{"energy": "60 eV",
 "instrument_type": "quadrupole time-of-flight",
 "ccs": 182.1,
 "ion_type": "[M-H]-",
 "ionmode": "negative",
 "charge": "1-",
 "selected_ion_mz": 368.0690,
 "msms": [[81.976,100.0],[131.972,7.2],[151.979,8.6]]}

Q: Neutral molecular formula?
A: C16H14F3N3O2S
Q: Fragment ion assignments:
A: 151.979 C4HF3NS-, 131.972 C4F2NS-, 81.976 C3NS-
Q: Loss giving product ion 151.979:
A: C12H12N2O2
Q: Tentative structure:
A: N(Cc1nc(C(F)(F)F)cs1)C(=O)c1ccccc1N1CCCC1=O
